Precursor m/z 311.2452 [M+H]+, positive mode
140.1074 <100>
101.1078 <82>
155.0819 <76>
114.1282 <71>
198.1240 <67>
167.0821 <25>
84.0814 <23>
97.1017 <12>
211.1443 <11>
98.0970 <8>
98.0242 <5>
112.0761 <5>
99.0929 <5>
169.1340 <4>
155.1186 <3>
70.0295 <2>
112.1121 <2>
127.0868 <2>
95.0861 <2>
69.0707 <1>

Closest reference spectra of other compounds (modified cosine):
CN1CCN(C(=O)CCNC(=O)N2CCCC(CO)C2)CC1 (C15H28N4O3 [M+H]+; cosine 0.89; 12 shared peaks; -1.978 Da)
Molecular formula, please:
C16H30N4O2
Annotated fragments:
155.0819 C7H11N2O2+; 140.1074 C8H14NO+; 101.1078 C5H13N2+
Unsaturation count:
4
Any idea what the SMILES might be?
CN1CCN(C(=O)CCNC(=O)N2CCCC(C)(C)C2)CC1
Instrument:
Bruker timsTOF Pro 2
CE:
40 eV
